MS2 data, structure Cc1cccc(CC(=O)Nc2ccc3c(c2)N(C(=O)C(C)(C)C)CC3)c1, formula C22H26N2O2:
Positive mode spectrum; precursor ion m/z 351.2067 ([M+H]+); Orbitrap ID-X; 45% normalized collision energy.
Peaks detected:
m_z = [57.0698, 105.0698, 135.0917, 136.0758, 219.1494, 267.1492];
intensity = [100, 8, 78, 12, 8, 24];
annotation = ["C4H9+", "C8H9+", "C8H11N2+", "C8H10NO+", "C13H19N2O+", "C17H19N2O+"]
